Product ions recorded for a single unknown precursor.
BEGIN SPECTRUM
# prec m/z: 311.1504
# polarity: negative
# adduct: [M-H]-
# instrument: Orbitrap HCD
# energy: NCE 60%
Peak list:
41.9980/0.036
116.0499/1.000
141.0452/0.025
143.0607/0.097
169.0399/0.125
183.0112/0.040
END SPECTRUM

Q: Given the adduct [M-H]-, what is the neutral mass? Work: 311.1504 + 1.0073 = 312.1577 Da.
16 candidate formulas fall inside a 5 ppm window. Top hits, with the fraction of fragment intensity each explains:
C12H21ClN8 -0.3 ppm, 83%
C10H17FN10O +1.9 ppm, 88%
C17H20N4O2 -3.0 ppm, 97%
C8H22FN8O2P -3.4 ppm, 21%
C15H19F3N4 +4.8 ppm, 85%
Formula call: C17H20N4O2 | -3.0 ppm | RDBE 10
Assign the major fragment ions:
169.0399 C10H5N2O-, loss of C7H14N2O
143.0607 C9H7N2-, loss of C8H12N2O2
116.0499 C8H6N-, loss of C9H13N3O2
41.9980 CNO-, loss of C16H19N3O; cyanate
Substructures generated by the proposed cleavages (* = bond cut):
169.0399 *C(=O)c1ccccc1-c1cn[nH]c1
143.0607 *c1ccccc1-c1cn[nH]c1
We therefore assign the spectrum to CC(=O)N1CCC(NC(=O)c2ccccc2-c2cn[nH]c2)CC1, a compound of formula C17H20N4O2.
